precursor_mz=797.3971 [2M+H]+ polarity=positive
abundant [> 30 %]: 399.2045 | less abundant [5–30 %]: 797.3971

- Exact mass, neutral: 398.1954
- Composition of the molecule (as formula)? C21H26N4O4
- Instrument: Bruker timsTOF Pro 2
- Which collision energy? 20 eV
- CCS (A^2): 270.5
